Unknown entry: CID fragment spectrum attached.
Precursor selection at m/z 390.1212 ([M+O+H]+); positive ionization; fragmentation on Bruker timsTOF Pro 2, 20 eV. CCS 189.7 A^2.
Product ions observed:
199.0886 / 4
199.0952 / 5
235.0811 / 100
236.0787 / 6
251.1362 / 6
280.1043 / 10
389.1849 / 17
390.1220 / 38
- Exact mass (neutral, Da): 373.1184
- Annotated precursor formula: C15H19F3N5O2S+
- Main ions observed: 235.0811 C8H10F3N4O+
- Note: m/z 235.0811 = C8H10F3N4O+
- Anyone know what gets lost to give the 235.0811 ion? C7H9NOS
- Provide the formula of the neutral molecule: C15H18F3N5OS
- Count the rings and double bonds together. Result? 8
- Which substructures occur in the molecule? tertiary amine, urea, thiophene, pyrazole, trifluoromethyl
- Enter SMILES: O=C(NCCN1CCc2sccc2C1)Nc1cnn(CC(F)(F)F)c1
